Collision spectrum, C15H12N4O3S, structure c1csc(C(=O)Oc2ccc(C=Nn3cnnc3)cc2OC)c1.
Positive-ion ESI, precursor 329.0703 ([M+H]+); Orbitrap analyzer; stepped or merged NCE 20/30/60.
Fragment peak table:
TALL (>30%): [70.0396	110.9895	260.0378]
MEDIUM (5-30%): [329.0702]
SHORT (<5%): [261.0331]
